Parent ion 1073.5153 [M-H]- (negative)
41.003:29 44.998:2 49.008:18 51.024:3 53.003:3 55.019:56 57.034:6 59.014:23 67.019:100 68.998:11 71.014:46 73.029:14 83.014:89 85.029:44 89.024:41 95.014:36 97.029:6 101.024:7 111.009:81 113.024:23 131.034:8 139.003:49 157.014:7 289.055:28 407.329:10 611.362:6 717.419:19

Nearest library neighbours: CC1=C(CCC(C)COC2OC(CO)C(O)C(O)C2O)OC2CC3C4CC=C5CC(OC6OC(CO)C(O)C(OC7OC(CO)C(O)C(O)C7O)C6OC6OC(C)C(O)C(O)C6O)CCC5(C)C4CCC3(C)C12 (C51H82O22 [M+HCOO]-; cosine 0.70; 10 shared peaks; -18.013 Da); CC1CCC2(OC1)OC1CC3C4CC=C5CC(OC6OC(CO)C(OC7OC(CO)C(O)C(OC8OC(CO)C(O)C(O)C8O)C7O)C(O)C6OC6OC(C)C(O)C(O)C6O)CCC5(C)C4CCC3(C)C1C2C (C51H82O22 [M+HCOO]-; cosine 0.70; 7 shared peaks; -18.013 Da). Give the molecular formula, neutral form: C52H82O23. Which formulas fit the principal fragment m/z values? 111.009 C5H3O3-, 95.014 C5H3O2-, 89.024 C3H5O3-, 85.029 C4H5O2-, 83.014 C4H3O2-, 71.014 C3H3O2-, 67.019 C4H3O-, 55.019 C3H3O-. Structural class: Terpene glycosides. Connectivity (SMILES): CC1(C)CCC2(C(=O)OC3OC(CO)C(O)C(O)C3O)C(O)CC3(C)C(=CCC4C5(C)CCC(OC6OC(C(=O)O)C(OC7OCC(O)C(O)C7O)C(OC7OCC(O)(CO)C7O)C6O)C(C)(C)C5CCC43C)C2C1. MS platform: Orbitrap ID-X, MSn scans merged into one pseudo-MS2. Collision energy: stepped or merged NCE 20/30/40/60.
